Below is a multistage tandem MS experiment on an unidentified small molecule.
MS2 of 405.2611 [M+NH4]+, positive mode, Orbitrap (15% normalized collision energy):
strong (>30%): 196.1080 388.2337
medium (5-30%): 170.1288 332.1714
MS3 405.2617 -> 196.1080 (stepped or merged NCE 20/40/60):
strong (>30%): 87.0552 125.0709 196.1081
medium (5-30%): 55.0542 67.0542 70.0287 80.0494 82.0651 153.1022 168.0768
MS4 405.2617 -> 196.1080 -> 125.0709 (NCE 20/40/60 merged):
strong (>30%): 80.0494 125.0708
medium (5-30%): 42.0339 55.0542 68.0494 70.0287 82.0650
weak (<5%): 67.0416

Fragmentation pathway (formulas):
C20H33N6O3+ -(C11H19N3O)-> C9H14N3O2+ -(C3H5NO)-> C6H9N2O+
formula: C20H29N5O3
smiles: CC(C)(C)NC(=O)c1cccc(NC(=O)N2CCC(N3CCNC3=O)CC2)c1
